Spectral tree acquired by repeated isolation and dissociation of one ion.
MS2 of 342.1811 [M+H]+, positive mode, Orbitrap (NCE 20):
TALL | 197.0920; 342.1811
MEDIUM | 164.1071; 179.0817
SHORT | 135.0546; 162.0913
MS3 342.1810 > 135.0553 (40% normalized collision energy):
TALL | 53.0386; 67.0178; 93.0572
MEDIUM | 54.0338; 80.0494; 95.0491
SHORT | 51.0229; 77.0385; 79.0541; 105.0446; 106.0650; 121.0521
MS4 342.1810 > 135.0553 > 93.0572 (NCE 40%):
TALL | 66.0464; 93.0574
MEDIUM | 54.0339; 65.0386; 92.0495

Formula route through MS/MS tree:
C19H24N3O3+ -(C12H17NO2)-> C7H7N2O+ -(CNO)-> C6H7N+
Formula	C19H23N3O3
Smiles	COc1ccc2c(c1)CCCN2C(=O)c1n[nH]c2c1CC(C)OC2C
